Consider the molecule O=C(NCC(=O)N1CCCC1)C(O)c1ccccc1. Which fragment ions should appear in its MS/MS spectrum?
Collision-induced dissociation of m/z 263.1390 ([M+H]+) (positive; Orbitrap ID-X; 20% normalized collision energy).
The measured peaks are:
217.134 (999, C13H17N2O+), 245.129 (745, C14H17N2O2+), 72.080 (516, C4H10N+), 129.102 (308, C6H13N2O+), 146.060 (61, C9H8NO+), 70.065 (37, C4H8N+), 263.139 (35, C14H19N2O3+)
